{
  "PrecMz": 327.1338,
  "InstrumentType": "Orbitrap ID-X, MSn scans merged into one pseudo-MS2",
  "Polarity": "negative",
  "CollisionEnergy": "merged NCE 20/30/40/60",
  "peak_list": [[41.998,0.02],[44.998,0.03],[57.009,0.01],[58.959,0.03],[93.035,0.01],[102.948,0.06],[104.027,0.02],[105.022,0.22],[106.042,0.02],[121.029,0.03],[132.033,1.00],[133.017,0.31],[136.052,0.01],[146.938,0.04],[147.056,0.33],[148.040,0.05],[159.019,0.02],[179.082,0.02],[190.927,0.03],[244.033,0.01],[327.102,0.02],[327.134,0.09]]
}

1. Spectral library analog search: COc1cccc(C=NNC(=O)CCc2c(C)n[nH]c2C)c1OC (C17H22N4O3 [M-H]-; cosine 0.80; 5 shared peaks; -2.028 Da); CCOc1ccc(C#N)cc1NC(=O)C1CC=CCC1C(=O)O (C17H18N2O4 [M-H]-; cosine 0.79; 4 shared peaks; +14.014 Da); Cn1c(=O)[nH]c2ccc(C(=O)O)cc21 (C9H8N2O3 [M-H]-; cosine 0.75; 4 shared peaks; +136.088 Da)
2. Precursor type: [M-H]-
3. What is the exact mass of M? 328.1423
4. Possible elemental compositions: C19H21FN2S (+0.4 ppm), C12H29N2O2PS2 (+0.8 ppm), C12H25ClN2O6 (+2.9 ppm), C18H20N2O4 (-3.8 ppm); 24 CHNOPSFCl formulas within 5 ppm
5. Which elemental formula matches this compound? C18H20N2O4
6. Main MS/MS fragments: 148.040 C8H6NO2-; 147.056 C8H7N2O-; 121.029 C7H5O2-
7. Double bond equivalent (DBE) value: 10
8. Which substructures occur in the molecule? amide; methoxy; benzene ring
9. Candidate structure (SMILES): COc1ccc(CC(=O)NN=Cc2cccc(OC)c2OC)cc1
